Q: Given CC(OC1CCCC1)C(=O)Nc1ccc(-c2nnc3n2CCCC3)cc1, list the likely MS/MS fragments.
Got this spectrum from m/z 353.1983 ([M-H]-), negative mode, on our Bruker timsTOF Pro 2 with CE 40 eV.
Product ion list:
83.049|27,185.108|144,213.115|1000,267.125|478,285.135|50,353.200|108
CCS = 203.5
